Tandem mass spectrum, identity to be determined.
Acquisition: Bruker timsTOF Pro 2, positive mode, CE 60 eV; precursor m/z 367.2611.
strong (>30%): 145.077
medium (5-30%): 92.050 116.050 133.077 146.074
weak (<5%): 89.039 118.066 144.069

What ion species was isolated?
[M+H]+
Formula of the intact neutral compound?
C21H30N6
Predicted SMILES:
Cc1ccn2c(CN(C)CC3CCCN(C)C3c3cnn(C)c3)cnc2c1
